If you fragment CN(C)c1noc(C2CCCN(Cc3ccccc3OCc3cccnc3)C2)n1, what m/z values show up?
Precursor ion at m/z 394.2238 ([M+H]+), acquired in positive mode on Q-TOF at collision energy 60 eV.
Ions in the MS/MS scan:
(92.0503, 100), (167.0734, 15), (183.0686, 13), (154.0656, 12), (170.0970, 12), (198.0918, 8), (168.0804, 8), (196.0761, 8).
